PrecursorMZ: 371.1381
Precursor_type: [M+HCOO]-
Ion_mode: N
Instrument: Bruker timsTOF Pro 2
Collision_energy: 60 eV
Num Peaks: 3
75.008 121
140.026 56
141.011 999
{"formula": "C16H23ClN2O3", "rdbe": "6", "smiles": "Cc1cc(OCC(=O)NCC2(O)CCN(C)CC2)ccc1Cl"}
